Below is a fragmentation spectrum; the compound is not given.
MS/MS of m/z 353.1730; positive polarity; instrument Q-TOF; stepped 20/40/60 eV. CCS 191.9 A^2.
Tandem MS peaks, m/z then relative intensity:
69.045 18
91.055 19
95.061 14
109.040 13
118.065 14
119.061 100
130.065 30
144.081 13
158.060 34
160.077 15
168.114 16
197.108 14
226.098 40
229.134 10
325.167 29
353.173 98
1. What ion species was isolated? [M+H]+
2. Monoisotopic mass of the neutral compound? 352.1648
3. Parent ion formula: C18H21N6O2+
4. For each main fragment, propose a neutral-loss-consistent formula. 226.098 C13H12N3O+, 168.114 C8H14N3O+, 119.061 C7H7N2+, 91.055 C7H7+, 69.045 C3H5N2+
5. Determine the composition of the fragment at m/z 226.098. C13H12N3O+
6. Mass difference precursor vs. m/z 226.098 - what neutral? C5H9N3O
7. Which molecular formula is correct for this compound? C18H20N6O2
8. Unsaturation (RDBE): 12
9. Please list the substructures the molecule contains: amide, methoxy, benzene ring, pyrrolidine, imidazole
10. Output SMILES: COC1CC(c2ncc[nH]2)N(C(=O)c2cn(-c3cccc(C)c3)nn2)C1
11. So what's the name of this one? 4-[(4R)-2-(1H-imidazol-2-yl)-4-methoxypyrrolidine-1-carbonyl]-1-(3-methylphenyl)-1H-1,2,3-triazole
